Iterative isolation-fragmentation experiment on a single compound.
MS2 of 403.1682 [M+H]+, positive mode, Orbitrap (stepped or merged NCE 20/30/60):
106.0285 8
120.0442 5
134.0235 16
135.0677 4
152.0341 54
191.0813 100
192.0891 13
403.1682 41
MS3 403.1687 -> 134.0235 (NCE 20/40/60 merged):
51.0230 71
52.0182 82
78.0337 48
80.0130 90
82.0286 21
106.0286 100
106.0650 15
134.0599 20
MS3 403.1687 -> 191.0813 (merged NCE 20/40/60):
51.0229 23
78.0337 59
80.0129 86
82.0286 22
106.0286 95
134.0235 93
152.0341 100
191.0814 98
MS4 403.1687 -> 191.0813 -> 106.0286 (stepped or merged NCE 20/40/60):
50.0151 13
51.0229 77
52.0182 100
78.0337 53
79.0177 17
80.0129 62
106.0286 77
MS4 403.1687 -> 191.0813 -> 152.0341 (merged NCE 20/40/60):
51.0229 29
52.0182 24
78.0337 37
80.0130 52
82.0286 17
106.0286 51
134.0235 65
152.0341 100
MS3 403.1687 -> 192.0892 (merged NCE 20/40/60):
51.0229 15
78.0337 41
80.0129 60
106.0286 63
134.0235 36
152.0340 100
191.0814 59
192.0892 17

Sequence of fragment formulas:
C21H27N2O4S+ -(C14H23NO2S)-> C7H4NO2+
C21H27N2O4S+ -(C11H16O2S)-> C10H11N2O2+ -(C4H7NO)-> C6H4NO+
C21H27N2O4S+ -(C11H15O2S)-> C10H12N2O2+
Q: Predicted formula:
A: C21H26N2O4S
Q: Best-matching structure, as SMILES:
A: Cc1c(C)c(C)c(S(=O)(=O)Nc2ccc3c(c2)C(=O)N(C)CCO3)c(C)c1C
